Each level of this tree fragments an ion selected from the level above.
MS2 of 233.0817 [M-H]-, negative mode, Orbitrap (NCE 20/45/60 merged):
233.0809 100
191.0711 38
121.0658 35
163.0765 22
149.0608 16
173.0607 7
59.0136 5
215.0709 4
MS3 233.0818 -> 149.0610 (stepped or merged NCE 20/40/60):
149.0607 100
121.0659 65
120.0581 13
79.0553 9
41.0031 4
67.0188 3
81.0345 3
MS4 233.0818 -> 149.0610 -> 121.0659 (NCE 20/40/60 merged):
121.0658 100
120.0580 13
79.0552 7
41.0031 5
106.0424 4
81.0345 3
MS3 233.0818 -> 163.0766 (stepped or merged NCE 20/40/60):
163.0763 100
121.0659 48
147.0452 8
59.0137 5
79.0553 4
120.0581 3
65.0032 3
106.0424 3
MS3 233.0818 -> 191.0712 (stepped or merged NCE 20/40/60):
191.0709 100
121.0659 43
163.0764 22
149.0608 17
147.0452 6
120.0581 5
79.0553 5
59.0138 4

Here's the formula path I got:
C13H13O4- -(C4H4O2)-> C9H9O2- -(CO)-> C8H9O-
C13H13O4- -(C3H2O2)-> C10H11O2-
C13H13O4- -(C2H2O)-> C11H11O3-
Which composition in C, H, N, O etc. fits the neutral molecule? C13H14O4
Q: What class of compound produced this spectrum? Benzenoids / Tetralins
Natural-product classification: Polyketides > Naphthalenes
Assigned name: GTRI-02
Tentative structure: CC(=O)c1c(O)cc2c(c1C)C(=O)CC(O)C2
What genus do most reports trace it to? Streptomyces
